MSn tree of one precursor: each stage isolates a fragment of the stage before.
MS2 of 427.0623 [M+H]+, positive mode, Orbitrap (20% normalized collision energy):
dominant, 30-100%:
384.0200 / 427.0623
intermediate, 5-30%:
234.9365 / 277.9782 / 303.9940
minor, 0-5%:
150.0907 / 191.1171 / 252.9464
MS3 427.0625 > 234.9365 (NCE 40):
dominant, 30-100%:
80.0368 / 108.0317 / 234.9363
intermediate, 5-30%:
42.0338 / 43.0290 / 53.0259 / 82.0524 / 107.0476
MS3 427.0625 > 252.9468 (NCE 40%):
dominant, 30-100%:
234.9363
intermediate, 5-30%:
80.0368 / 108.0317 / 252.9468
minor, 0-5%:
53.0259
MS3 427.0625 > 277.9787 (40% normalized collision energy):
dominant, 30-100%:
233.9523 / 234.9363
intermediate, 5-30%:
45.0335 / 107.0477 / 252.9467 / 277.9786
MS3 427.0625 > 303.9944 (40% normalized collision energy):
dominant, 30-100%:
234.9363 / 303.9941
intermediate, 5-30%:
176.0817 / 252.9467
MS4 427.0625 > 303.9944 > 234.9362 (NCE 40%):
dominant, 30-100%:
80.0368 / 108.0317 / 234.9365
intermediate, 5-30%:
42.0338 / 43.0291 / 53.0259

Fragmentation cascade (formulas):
C16H20IN4O2+ -(C11H16N2O)-> C5H4IN2O+
C16H20IN4O2+ -(C9H11NO)-> C7H9IN3O+
C16H20IN4O2+ -(C7H9NO)-> C9H11IN3O+ -(C4H7N)-> C5H4IN2O+
1. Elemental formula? C16H19IN4O2
2. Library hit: (4-iodo-1-methyl-1H-pyrazol-5-yl)[4-(2-methoxyphenyl)piperazin-1-yl]methanone
3. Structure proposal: COc1ccccc1N1CCN(C(=O)c2c(I)cnn2C)CC1
